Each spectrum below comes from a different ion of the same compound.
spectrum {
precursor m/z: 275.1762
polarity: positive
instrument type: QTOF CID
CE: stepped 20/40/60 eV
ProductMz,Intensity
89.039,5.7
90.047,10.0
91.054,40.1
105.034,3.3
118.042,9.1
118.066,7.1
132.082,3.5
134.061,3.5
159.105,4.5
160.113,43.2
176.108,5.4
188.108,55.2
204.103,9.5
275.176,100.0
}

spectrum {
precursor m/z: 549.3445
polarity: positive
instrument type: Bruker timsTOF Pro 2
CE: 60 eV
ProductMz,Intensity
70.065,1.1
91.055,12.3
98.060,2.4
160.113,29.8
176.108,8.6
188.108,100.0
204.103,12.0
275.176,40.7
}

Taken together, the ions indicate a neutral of 274.1689 from 275.1762 as [M+H]+, 274.1686 from 549.3445 as [2M+H]+.
formula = C16H22N2O2
fragments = from the [M+H]+ precursor, 204.103 C12H14NO2+, 188.108 C12H14NO+, 160.113 C11H14N+, 91.054 C7H7+, 90.047 C7H6+
smiles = CC(C)C(=O)NCc1ccc(C(=O)N2CCCC2)cc1
